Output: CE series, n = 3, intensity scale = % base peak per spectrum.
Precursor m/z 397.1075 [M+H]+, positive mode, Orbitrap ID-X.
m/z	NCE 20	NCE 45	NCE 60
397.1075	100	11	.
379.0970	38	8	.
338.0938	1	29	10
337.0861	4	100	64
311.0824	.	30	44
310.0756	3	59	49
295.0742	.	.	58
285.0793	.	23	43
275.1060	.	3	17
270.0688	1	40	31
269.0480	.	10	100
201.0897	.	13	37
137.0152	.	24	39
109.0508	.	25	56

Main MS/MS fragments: 379.0970 C20H16ClN4O2+, 337.0861 C18H14ClN4O+, 310.0756 C17H13ClN3O+, 295.0742 C16H12ClN4+, 270.0688 C16H13ClNO+
Formula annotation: C20H17ClN4O3
Known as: I-BET762 carboxylic acid
What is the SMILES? C1(c2ccc(Cl)cc2)=NC(CC(=O)O)c2nnc(C)n2-c2ccc(OC)cc21
